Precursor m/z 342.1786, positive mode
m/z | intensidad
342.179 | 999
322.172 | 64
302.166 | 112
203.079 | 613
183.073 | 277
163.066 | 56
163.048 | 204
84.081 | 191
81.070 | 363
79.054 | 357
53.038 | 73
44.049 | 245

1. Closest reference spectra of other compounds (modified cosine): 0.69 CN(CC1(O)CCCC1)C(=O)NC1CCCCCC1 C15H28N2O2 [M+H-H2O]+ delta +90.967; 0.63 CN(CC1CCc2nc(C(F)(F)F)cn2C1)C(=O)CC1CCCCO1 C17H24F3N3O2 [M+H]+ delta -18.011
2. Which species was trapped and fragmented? [M+H]+
3. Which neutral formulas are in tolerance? C17H22F3N3O (-0.5 ppm), C12H28N3O6P (-0.7 ppm), C11H24FN5O6 (+0.8 ppm), C12H28FN5OS2 (-1.8 ppm), C10H19F4N9 (+4.0 ppm); 20 CHNOPSFCl formulas within 5 ppm
4. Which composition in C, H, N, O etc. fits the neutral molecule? C17H22F3N3O
5. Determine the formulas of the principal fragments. 203.079 C9H10F3N2+; 183.073 C9H9F2N2+; 81.070 C6H9+; 79.054 C6H7+; 44.049 C2H6N+
6. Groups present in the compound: amide; imidazole; trifluoromethyl; alkyne
7. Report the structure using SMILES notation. C#CCCCCC(=O)N(C)CC1CCc2nc(C(F)(F)F)cn2C1
8. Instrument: Orbitrap ID-X
9. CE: merged NCE 20/45/60
